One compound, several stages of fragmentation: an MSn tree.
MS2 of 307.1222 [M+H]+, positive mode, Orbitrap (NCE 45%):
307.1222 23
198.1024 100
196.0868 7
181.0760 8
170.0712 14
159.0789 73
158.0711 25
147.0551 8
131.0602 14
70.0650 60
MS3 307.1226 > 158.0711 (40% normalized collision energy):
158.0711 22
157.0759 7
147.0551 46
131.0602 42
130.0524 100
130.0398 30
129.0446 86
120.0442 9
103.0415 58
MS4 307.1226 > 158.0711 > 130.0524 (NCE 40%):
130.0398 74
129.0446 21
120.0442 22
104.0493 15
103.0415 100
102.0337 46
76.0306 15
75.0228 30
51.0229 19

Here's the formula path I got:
C14H19N4O2S+ -(C5H11NO2S)-> C9H8N3+ -(CH2N)-> C8H6N2+
1. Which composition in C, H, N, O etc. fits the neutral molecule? C14H18N4O2S
2. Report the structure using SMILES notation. CN(C1CCN(c2cnc3ccccc3n2)C1)S(C)(=O)=O
